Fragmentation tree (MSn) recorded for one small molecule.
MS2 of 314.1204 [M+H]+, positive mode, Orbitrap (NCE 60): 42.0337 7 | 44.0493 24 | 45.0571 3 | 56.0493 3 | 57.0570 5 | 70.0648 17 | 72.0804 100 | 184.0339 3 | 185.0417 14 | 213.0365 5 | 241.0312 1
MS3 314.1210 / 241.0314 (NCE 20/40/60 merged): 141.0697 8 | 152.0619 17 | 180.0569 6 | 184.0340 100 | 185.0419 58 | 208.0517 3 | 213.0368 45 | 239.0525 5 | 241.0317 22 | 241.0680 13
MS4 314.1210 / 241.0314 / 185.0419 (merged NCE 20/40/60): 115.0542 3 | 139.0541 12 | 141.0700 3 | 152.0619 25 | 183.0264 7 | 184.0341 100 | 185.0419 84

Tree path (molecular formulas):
C18H20NO2S+, minus C4H11N gives C14H9O2S+, minus C2O2 gives C12H9S+
FORMULA: C18H19NO2S
SMILES: CN(C)CCOc1ccc2c(c1)Sc1ccccc1CC2=O
NAME: 7-[2-(dimethylamino)ethoxy]dibenzo[b,f]thiepin-10(11H)-one
